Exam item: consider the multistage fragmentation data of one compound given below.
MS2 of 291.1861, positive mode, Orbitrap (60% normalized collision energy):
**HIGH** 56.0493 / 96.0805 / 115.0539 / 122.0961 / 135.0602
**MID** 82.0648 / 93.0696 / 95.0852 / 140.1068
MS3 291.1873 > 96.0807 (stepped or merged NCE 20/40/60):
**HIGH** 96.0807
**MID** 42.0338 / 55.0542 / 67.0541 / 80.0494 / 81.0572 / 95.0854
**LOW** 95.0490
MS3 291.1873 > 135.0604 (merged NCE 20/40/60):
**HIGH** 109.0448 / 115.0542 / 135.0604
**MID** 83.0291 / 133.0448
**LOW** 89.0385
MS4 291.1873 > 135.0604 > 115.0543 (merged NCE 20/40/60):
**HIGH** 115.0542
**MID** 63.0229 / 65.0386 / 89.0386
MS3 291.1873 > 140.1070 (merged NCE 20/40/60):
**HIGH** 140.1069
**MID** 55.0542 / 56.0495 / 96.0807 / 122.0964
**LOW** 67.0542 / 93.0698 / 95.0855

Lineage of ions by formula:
C17H24FN2O+ -(C11H14FNO)-> C6H10N+
C17H24FN2O+ -(C8H16N2O)-> C9H8F+ -(FH)-> C9H7+
C17H24FN2O+ -(C9H10FN)-> C8H14NO+
1. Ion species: [M+H]+
2. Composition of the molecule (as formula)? C17H23FN2O
3. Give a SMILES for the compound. O=C(CCC1CCNCC1)NC1CC1c1cccc(F)c1
